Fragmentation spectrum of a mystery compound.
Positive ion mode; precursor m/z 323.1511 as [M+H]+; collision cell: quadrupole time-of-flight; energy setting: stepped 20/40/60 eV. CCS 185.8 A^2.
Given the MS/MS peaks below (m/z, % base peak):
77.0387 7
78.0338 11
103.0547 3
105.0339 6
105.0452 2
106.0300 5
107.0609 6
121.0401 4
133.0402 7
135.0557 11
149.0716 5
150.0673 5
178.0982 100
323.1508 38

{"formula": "C18H18N4O2", "smiles": "CCNC(=O)c1ccc(NCc2cc(-c3ccccc3)on2)nc1", "name": "N-ethyl-6-{[(5-phenyl-1,2-oxazol-3-yl)methyl]amino}pyridine-3-carboxamide"}
